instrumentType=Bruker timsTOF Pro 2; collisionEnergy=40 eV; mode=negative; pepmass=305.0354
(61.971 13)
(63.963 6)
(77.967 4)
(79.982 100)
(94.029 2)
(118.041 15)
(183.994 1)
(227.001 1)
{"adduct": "[M-H]-", "formula": "C12H10N4O4S", "fragments": "118.041 C6H4N3-; 79.982 H2NO2S-; 61.971 NOS-", "name": "2-methyl-5-[3-(pyridin-2-yl)-1,2,4-oxadiazol-5-yl]furan-3-sulfonamide", "smiles": "Cc1oc(-c2nc(-c3ccccn3)no2)cc1S(N)(=O)=O"}
